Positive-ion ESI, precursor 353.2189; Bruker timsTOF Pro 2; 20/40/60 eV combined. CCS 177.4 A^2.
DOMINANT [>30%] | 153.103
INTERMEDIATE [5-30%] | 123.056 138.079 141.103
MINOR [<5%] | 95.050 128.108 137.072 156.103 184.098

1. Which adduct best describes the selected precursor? [M+H]+
2. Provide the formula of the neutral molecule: C17H28N4O4
3. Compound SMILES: CCc1nn(C)c(OC)c1CNC(=O)CN1CCCCC(OC)C1=O
